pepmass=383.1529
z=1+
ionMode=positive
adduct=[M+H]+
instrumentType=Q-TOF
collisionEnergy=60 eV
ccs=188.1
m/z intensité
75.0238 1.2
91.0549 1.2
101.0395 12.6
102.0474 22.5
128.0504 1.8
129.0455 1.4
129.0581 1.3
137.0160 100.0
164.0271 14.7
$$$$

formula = C22H23ClN2O2
name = (1-{[2-(3-chlorophenyl)-1,3-oxazol-4-yl]methyl}-3-phenylpiperidin-3-yl)methanol
smiles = OCC1(c2ccccc2)CCCN(Cc2coc(-c3cccc(Cl)c3)n2)C1
